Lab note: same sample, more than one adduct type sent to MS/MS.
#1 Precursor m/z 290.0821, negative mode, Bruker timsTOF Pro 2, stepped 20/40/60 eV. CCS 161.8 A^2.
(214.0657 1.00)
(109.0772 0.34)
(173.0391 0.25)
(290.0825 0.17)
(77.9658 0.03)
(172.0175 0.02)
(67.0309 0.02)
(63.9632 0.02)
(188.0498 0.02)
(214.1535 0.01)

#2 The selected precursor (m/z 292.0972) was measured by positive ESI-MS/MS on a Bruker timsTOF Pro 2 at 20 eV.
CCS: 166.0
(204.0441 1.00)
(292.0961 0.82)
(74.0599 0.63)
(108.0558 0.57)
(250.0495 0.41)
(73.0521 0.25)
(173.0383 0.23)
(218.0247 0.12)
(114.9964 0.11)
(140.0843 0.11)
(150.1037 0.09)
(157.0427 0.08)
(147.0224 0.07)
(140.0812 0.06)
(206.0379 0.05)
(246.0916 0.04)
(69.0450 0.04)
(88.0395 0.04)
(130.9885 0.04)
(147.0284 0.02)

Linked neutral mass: 291.0894 from 290.0821 as [M-H]-; 291.0899 from 292.0972 as [M+H]+
1. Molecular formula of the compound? C10H17N3O5S
2. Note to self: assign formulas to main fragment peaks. from the [M+H]+ precursor, 250.0495 C7H12N3O5S+, 204.0441 C6H10N3O3S+, 173.0383 C6H9N2O2S+, 74.0599 C3H8NO+, 73.0521 C3H7NO+
3. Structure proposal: COCC(NS(=O)(=O)c1cnn(C(C)C)c1)C(=O)O
